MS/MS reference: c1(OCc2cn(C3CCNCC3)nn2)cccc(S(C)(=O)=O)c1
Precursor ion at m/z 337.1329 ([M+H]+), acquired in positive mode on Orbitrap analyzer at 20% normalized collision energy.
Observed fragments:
pico m/z 55.0543, int. 2; pico m/z 56.0495, int. 8; pico m/z 82.0651, int. 7; pico m/z 84.0808, int. 100; pico m/z 131.0492, int. 2; pico m/z 132.0570, int. 5; pico m/z 137.1074, int. 6; pico m/z 211.0425, int. 9; pico m/z 226.0535, int. 4; pico m/z 254.0850, int. 4; pico m/z 337.1330, int. 13
